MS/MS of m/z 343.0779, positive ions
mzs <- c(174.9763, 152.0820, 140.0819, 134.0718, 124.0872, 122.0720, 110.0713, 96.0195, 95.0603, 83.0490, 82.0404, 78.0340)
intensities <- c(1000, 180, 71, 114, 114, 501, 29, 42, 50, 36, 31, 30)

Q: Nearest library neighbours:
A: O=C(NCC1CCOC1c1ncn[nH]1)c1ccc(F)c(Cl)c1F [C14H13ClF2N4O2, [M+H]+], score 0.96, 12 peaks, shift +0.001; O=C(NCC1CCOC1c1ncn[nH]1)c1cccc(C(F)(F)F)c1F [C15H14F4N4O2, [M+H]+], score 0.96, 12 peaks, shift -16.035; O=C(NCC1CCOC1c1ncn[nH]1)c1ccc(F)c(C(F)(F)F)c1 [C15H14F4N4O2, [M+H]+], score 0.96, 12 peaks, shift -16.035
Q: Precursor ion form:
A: [M+H]+
Q: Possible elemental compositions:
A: C13H16FN4O2PS (-2.7 ppm), C14H13ClF2N4O2 (+3.3 ppm), C13H21F2O2PS2 (+5.1 ppm), C13H15ClN4O5 (-7.2 ppm); 113 CHNOPSFCl formulas within 10 ppm
Q: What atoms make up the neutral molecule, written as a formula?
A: C14H13ClF2N4O2
Q: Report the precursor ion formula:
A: C14H14ClF2N4O2+
Q: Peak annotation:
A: 174.9763 C7H2ClF2O+, 152.0820 C7H10N3O+, 140.0819 C6H10N3O+, 134.0718 C7H8N3+, 124.0872 C6H10N3+, 96.0195 C3H2N3O+, 83.0490 C5H7O+, 82.0404 C3H4N3+
Q: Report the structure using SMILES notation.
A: O=C(NCC1CCOC1c1ncn[nH]1)c1cc(F)c(F)cc1Cl
Q: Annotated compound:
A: 2-chloro-4,5-difluoro-N-{[(2S,3S)-2-(1H-1,2,4-triazol-5-yl)oxolan-3-yl]methyl}benzamide
Q: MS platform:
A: Bruker timsTOF Pro 2
Q: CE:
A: 40 eV
Q: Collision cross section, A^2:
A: 173.3
